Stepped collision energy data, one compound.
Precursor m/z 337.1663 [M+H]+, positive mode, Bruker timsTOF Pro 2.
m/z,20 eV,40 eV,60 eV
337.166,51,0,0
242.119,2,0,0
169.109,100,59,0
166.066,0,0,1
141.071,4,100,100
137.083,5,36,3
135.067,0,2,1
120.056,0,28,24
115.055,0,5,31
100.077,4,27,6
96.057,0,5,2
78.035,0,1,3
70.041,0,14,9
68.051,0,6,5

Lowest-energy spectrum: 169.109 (C7H13N4O+) on top. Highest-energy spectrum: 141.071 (C11H9+) on top.
Fragments: 169.109 C7H13N4O+; 141.071 C11H9+; 137.083 C6H9N4+; 120.056 C6H6N3+; 100.077 C5H10NO+; 70.041 C2H4N3+
Formula: C19H20N4O2
Smiles: c1cc(CC(=O)N2CC(OC)CC2c2ncn[nH]2)cc2ccccc12
